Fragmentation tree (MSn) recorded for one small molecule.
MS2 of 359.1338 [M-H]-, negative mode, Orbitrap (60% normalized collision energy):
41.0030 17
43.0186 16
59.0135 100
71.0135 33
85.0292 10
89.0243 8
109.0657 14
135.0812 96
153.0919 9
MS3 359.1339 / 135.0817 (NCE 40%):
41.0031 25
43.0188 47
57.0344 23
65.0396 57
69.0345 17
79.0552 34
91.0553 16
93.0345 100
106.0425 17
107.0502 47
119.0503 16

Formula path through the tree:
C16H23O9-, minus C7H12O8 gives C9H11O-
formula: C16H24O9
smiles: CC1CCC2C(C(=O)O)=COC(OC3OC(CO)C(O)C(O)C3O)C12
reported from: Argylia radiata, Nepeta cataria, among others
